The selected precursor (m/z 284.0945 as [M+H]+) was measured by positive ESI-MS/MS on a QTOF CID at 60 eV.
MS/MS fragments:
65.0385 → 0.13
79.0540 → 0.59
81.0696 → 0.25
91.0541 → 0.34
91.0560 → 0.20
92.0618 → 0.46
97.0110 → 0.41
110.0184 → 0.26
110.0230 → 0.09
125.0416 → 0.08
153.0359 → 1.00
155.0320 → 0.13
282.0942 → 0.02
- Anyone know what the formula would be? C13H17NO4S
- Output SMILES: CCc1cc(C(=O)N2CCOCC2C(=O)O)sc1C
- Exam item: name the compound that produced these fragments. 4-(4-ethyl-5-methylthiophene-2-carbonyl)morpholine-3-carboxylic acid
